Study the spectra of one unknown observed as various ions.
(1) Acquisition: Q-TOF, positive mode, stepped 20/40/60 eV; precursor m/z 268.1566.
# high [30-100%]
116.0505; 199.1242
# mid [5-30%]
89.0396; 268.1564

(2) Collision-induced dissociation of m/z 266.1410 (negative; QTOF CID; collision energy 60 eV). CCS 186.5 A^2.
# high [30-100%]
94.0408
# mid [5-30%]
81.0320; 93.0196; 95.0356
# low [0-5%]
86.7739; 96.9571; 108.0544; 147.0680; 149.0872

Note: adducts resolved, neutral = 267.1493 from 268.1566 as [M+H]+; 267.1483 from 266.1410 as [M-H]-.
1. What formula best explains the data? C15H17N5
2. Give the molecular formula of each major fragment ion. from the [M+H]+ precursor, 199.1242 C13H15N2+; 116.0505 C8H6N+; 89.0396 C7H5+
3. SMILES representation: N#Cc1cccc(CN2CCCCC2c2nnc[nH]2)c1
4. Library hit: 3-{[2-(4H-1,2,4-triazol-3-yl)piperidin-1-yl]methyl}benzonitrile
